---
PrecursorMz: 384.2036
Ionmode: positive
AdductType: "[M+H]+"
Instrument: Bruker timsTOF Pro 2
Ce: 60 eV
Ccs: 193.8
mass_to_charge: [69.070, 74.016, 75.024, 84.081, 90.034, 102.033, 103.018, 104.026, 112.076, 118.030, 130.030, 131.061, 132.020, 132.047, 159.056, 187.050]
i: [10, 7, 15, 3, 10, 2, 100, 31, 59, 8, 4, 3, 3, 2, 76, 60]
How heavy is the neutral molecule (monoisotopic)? 383.1957. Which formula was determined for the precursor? C20H26N5O3+. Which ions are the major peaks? 187.050 C10H7N2O2+; 159.056 C9H7N2O+; 103.018 C7H3O+. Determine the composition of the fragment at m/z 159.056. C9H7N2O+. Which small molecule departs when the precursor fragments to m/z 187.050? C10H19N3O. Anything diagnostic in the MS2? 84.081 = tetrahydropyridinium (piperidine type). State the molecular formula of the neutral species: C20H25N5O3. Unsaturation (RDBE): 11. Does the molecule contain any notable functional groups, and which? amide; urea; benzene ring; piperidine; piperazine. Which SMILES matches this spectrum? Cc1noc(-c2ccc(C(=O)N3CCN(C(=O)N4CCCCC4)CC3)cc2)n1.
